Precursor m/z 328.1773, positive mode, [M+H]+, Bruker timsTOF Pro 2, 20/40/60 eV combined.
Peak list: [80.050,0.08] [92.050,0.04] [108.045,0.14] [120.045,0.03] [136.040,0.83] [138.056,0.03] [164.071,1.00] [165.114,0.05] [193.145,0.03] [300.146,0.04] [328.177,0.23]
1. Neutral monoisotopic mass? 327.1695
2. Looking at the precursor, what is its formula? C17H22N5O2+
3. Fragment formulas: 164.071 C9H10NO2+; 136.040 C7H6NO2+; 108.045 C6H6NO+
4. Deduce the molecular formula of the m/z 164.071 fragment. C9H10NO2+
5. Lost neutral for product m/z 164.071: C8H12N4
6. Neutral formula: C17H21N5O2
7. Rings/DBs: 10
8. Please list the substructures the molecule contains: amide; aniline nitrogen; pyridine; piperazine
9. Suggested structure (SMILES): CCOc1nc(C)ccc1C(=O)N1CCN(c2cccnn2)CC1
